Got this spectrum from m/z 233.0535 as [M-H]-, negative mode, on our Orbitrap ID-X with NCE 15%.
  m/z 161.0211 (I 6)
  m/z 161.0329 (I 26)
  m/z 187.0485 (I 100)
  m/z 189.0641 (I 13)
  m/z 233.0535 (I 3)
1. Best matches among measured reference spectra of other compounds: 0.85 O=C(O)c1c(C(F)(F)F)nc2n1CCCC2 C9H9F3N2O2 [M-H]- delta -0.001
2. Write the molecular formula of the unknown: C9H9F3N2O2
3. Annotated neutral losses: CO2 (carbon dioxide) to 189.0641; CH2O2 (formic acid (or H2O + CO)) to 187.0485
4. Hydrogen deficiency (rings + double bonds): 5
5. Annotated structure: O=C(O)C1CCCn2cc(C(F)(F)F)nc21
